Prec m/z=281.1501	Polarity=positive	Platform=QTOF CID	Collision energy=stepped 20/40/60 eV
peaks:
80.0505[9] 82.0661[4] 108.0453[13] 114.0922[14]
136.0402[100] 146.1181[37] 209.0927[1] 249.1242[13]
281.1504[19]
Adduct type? [M+H]+
Which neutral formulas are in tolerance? C14H20N2O4 (+1.8 ppm), C12H25FN2S2 (-5.3 ppm), C8H21N6O3P (+5.5 ppm), C13H23F2O2P (+8.7 ppm); 18 CHNOPSFCl formulas within 10 ppm
Predicted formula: C14H20N2O4
Annotate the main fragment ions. 146.1181 C7H16NO2+, 136.0402 C7H6NO2+, 114.0922 C6H12NO+
Neutral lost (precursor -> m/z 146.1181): C7H5NO2
Groups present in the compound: amide, methoxy, pyridine, pyrrolidine
Can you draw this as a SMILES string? C1C(OC)CC(COC)N1C(=O)c1ccc(C)[nH]c1=O
Which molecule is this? 3-[(2S,4S)-4-methoxy-2-(methoxymethyl)pyrrolidine-1-carbonyl]-6-methyl-1,2-dihydropyridin-2-one
